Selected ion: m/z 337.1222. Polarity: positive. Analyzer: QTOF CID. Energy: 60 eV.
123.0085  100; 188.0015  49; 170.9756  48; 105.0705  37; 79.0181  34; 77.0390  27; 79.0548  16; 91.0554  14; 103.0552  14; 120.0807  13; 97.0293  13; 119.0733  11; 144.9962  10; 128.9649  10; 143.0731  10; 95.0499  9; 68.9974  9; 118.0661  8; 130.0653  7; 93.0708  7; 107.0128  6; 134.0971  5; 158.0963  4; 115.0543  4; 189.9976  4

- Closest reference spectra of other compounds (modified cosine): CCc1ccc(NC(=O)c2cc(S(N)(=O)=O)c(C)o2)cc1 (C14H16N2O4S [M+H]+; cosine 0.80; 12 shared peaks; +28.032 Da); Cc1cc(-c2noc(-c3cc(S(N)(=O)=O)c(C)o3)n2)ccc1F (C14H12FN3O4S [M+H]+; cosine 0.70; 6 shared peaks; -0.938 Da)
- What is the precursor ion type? [M+H]+
- Top-ranked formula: C16H20N2O4S
- Which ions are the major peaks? 188.0015 C6H6NO4S+; 170.9756 C6H3O4S+; 105.0705 C8H9+; 79.0181 C5H3O+; 77.0390 C6H5+
- Informative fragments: 91.0554 = benzyl/tropylium; 77.0390 = phenyl
- Please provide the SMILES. CCc1ccc(CC)c(NC(=O)c2cc(S(N)(=O)=O)c(C)o2)c1
